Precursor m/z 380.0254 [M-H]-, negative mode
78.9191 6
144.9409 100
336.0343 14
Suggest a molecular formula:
C15H16BrN3O4
Propose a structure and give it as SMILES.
O=C(O)C1CCCCN1C(=O)c1ccc(Cn2cc(Br)cn2)o1
Which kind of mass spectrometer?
Bruker timsTOF Pro 2
Collision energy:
40 eV
Collision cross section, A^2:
183.1
